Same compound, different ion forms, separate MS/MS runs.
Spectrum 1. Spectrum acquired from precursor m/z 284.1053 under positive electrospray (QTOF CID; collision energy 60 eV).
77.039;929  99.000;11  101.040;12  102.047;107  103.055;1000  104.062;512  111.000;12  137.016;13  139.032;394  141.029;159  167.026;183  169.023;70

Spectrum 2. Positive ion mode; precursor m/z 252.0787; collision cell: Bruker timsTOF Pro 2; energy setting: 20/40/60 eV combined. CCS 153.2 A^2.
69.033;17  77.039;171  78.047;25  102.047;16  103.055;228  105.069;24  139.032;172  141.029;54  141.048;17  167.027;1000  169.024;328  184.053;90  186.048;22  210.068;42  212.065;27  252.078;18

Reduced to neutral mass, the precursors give 283.0980 from 284.1053 as [M+H]+, 283.0976 from 252.0787 as [M+H-CH3OH]+.
formula	C14H18ClNO3
fragments	from the [M+H-CH3OH]+ precursor, 184.053 C9H11ClNO+; 167.027 C9H8ClO+; 139.032 C8H8Cl+; 103.055 C8H7+; 77.039 C6H5+
smiles	Cc1cc(C(=O)NC(C)CC(=O)OC)c(Cl)cc1C
name	methyl 3-[(2-chloro-4,5-dimethylphenyl)formamido]butanoate
